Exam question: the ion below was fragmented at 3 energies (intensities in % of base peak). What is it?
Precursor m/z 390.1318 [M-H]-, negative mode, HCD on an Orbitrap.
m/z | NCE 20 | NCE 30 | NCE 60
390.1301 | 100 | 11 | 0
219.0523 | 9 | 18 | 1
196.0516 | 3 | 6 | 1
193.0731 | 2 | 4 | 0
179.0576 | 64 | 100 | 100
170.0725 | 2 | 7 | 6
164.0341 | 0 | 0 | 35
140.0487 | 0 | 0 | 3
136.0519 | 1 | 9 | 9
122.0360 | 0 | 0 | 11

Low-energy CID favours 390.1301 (C19H16N7O3-), whereas high-energy CID favours 179.0576 (C7H7N4O2-).
fragments: 219.0523 C9H7N4O3-; 179.0576 C7H7N4O2-; 164.0341 C6H4N4O2-; 122.0360 C5H4N3O-
formula: C19H17N7O3
smiles: c1(=O)n(C)c(=O)c2c(ncn2CC(=O)Nc2ccc(-c3ccccc3)nn2)n1C
